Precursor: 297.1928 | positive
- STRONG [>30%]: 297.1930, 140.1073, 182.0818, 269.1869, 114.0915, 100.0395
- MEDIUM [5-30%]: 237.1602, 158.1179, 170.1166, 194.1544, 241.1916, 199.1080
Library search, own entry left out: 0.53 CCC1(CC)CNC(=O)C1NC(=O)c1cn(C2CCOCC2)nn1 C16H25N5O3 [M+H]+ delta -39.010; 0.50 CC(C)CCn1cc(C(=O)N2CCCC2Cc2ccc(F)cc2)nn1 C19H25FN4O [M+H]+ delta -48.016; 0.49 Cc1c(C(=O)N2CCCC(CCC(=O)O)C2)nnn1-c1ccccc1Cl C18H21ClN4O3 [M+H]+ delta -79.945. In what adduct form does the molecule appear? [M+H]+. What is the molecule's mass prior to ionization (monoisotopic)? 296.1848. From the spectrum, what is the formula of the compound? C14H24N4O3. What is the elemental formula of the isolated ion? C14H25N4O3+. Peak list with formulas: 114.0915 C6H12NO+; 100.0395 C4H6NO2+. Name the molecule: [(2S,4R)-4-methoxy-1-[1-(3-methylbutyl)-1H-1,2,3-triazole-4-carbonyl]pyrrolidin-2-yl]methanol. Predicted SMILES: COC1CC(CO)N(C(=O)c2cn(CCC(C)C)nn2)C1. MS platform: Bruker timsTOF Pro 2. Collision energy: 20 eV. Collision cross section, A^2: 174.7.
